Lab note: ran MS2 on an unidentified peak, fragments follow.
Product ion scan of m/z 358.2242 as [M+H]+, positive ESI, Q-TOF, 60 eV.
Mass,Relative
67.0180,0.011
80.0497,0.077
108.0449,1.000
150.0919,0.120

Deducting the [M+H]+ adduct from the precursor gives 358.2242 - 1.0073 = 357.2169 Da.
Formula: C19H27N5O2, +1.3 ppm, RDBE 9 (one of 29 candidates at 10 ppm).
Subformula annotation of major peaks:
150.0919 C9H12NO+, loss of C10H16N4O
108.0449 C6H6NO+, loss of C13H22N4O
80.0497 C5H6N+, loss of C14H22N4O2
Matched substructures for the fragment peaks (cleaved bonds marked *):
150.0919 *C(=O)c1ccn(C(C)C)c1C
108.0449 *C(=O)c1ccn(*)c1C
80.0497 *c1ccn(*)c1C
The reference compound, Cc1c(C(=O)NC2CCC(=O)N(C)C2c2ccnn2C)ccn1C(C)C, has the formula C19H27N5O2.
